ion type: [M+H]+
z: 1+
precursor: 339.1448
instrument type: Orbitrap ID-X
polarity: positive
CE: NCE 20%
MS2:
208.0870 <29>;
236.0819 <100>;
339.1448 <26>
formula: C18H18N4O3
groups: ester; amide; benzene ring; pyridine; imidazole
smiles: CCOC(=O)CNC(=O)Cn1c(-c2cccnc2)nc2ccccc21
